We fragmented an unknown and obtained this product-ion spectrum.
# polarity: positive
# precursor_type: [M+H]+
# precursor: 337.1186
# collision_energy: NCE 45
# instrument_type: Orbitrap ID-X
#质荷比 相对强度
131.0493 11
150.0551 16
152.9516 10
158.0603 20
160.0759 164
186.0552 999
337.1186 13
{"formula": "C19H16N2O4", "smiles": "Cn1cc(C(=O)Nc2ccc3c(c2)OCCO3)c2ccccc2c1=O", "name": "CeMMEC1"}
